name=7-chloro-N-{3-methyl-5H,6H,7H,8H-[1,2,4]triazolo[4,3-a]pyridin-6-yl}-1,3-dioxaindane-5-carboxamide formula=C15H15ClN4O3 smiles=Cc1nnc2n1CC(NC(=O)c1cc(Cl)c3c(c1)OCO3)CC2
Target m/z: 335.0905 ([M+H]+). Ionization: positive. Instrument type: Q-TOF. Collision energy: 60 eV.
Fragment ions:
mz_values = { 154.9899, 99.0000, 182.9849, 136.0876, 97.0639, 72.9843, 78.0342, 110.0719, 134.0715, 95.0607, 124.0872, 96.0561, 121.0637, 124.9791, 182.0017, 68.0497 };
intensity_values = { 100.0, 98.0, 83.0, 34.0, 17.4, 15.0, 12.2, 11.0, 8.2, 8.1, 5.1, 4.6, 4.3, 3.9, 3.7, 3.7 };
CCS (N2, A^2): 179.9
